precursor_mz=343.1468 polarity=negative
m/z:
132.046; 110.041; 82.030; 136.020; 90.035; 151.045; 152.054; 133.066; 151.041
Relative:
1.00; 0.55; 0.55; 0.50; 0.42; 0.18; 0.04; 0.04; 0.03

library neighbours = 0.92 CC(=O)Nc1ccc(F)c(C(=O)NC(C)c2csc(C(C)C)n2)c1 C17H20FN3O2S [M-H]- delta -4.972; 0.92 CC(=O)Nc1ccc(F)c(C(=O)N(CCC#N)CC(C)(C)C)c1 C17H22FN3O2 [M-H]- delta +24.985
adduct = [M-H]-
neutral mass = 344.1536
formula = C19H21FN2O3
fragments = 151.045 C8H6FNO-, 136.020 C7H3FNO-, 133.066 C9H9O-, 132.046 C8H6NO-, 110.041 C6H5FN-, 90.035 C6H4N-, 82.030 C4H4NO-
groups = amide; methoxy; benzene ring; aryl fluoride
smiles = COc1ccccc1C(C)(C)NC(=O)c1cc(NC(C)=O)ccc1F
name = 5-acetamido-2-fluoro-N-[2-(2-methoxyphenyl)propan-2-yl]benzamide
instrument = Bruker timsTOF Pro 2
collision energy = 60 eV
ccs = 183.8
